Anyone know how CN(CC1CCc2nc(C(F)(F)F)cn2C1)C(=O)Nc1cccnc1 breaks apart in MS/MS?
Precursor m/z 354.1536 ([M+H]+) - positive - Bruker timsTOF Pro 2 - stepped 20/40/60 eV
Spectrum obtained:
78.0342 (5, C5H4N+), 121.0405 (100, C6H5N2O+), 151.0672 (3), 163.0674 (5), 183.0730 (10, C9H9F2N2+), 194.1089 (4, C10H13FN3+), 201.0636 (3, C9H8F3N2+), 203.0792 (6, C9H10F3N2+), 214.1158 (5), 234.1212 (13, C10H15F3N3+), 237.1136 (3), 255.1036 (3), 294.1348 (3, C16H16N5O+), 314.1408 (19, C16H17FN5O+), 334.1477 (68, C16H18F2N5O+), 354.1541 (54, C16H19F3N5O+)
CCS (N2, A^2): 173.7
